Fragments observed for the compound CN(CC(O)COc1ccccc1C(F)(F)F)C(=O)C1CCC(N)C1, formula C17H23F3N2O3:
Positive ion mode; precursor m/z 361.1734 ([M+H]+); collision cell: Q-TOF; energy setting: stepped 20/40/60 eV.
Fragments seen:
67.054 8 C5H7+
69.070 5 C5H9+
70.066 8 C4H8N+
84.081 6 C5H10N+
112.076 27 C6H10NO+
133.060 7
147.045 13 C9H7O2+
190.087 8 C11H12NO2+
210.093 30
232.094 6 C11H13F3NO+
250.105 100 C11H15F3NO2+
343.162 15 C17H22F3N2O2+
361.174 90 C17H24F3N2O3+
